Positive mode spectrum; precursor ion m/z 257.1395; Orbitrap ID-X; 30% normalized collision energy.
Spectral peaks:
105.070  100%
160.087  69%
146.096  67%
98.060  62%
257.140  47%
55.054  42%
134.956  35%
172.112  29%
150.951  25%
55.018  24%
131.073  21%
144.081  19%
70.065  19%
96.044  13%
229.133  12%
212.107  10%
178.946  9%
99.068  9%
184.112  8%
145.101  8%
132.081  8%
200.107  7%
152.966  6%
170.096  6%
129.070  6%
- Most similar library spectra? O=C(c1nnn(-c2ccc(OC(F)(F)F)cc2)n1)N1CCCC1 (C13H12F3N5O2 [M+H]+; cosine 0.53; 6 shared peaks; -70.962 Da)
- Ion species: [M+H]+
- Formulas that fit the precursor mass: C14H16N4O (-0.7 ppm), C14H24S2 (+1.1 ppm), C9H16F4N4 (+4.3 ppm); 6 CHNOPSFCl formulas within 5 ppm
- Write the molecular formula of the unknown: C14H16N4O
- Structurally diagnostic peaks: 70.065 = pyrrolinium (proline/pyrrolidine immonium)
- SMILES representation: Cc1ccc(-c2cn(CC3CNC(=O)C3)nn2)cc1
